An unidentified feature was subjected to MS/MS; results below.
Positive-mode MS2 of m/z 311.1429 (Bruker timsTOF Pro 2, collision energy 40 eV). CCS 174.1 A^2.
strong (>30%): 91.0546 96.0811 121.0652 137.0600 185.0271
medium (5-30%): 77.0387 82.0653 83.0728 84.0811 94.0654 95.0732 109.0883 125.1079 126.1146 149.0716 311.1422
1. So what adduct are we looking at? [M+H]+
2. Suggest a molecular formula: C15H22N2O3S
3. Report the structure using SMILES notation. C12CNCC1CCCN2S(=O)(=O)c1ccc(OC)c(C)c1
